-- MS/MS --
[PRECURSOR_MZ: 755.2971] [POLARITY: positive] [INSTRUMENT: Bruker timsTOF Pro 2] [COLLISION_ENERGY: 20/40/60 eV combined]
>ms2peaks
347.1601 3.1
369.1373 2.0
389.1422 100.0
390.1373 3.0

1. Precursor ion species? [2M+Na]+
2. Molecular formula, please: C17H23FN4O2S
3. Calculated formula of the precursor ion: C34H46F2N8NaO4S2+
